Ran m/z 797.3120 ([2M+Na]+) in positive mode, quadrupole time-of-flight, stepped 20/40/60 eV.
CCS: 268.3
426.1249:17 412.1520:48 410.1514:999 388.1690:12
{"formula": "C20H25N3O3S", "precursor_ion": "C40H50N6NaO6S2+"}
